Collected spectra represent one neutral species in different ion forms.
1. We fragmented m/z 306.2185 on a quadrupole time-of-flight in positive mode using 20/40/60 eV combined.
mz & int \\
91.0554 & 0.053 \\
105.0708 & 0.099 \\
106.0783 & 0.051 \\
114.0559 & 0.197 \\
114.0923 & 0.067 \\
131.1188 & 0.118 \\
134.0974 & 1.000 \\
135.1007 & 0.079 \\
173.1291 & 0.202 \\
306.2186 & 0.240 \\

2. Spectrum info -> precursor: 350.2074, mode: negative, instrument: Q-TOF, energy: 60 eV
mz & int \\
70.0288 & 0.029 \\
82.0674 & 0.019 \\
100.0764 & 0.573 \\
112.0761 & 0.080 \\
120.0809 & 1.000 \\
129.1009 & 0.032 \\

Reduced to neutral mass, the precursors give 305.2112 from 306.2185 as [M+H]+; 305.2092 from 350.2074 as [M+HCOO]-.
FORMULA	C17H27N3O2
FRAGMENTS	from the [M+H]+ precursor, 173.1291 C8H17N2O2+; 134.0974 C9H12N+; 131.1188 C6H15N2O+; 114.0559 C5H8NO2+; 105.0708 C8H9+
SMILES	Cc1cc(C)cc(NCCC(=O)NCCC(=O)NC(C)C)c1
